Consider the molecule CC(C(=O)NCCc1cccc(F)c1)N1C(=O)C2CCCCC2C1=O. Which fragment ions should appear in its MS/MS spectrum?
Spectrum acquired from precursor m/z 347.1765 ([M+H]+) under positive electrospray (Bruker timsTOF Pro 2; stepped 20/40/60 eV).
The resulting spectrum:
(180.1026, 100);
(347.1771, 18) C19H24FN2O3+;
(208.0973, 13) C11H14NO3+;
(70.0288, 10) C3H4NO+;
(81.0699, 10) C6H9+;
(109.1016, 7);
(109.0653, 5) C7H9O+;
(152.1072, 3) C9H14NO+
CCS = 178.8
